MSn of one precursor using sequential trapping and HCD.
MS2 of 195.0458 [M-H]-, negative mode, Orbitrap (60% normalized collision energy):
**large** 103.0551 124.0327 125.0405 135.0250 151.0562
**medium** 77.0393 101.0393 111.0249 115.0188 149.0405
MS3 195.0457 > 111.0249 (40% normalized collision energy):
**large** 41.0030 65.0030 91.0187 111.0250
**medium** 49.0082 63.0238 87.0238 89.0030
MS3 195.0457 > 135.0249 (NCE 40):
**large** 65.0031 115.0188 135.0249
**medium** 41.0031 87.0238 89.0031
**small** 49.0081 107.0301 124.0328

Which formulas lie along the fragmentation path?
C10H8FO3- -(C4H4O2)-> C6H4FO-
C10H8FO3- -(C2H4O2)-> C8H4FO-
- Formula: C10H9FO3
- Tentative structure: O=C(O)C1CCc2cc(F)ccc2O1
